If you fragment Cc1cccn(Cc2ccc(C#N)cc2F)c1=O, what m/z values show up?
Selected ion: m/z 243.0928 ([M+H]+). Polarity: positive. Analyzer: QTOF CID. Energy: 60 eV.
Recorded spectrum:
dominant (>30%): 107.0292
intermediate (5-30%): 134.0403, 108.0263, 81.0141, 83.0297
minor (<5%): 88.0187, 114.0344
Collision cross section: 155.0
